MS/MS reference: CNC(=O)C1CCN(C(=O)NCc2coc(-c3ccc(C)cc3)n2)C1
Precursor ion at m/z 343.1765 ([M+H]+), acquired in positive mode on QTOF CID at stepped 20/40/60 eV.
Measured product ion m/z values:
343.1776:9 226.1190:4 215.0821:31 172.0765:28 155.0821:5 144.0813:14 129.1028:100 119.0494:5 117.0704:49 115.0548:13 111.0921:3 100.0761:23 98.0604:27 91.0547:7
Collision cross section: 183.0
